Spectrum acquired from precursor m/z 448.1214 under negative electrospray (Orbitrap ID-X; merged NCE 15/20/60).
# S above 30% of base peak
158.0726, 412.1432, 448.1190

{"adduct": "[M+Cl]-", "formula": "C20H23N5O3S", "groups": "amide; sulfonamide; benzene ring; pyridine; pyrazole", "smiles": "Cc1cc(-c2cccnc2)nn1CCNC(=O)c1ccc(S(=O)(=O)N(C)C)cc1"}
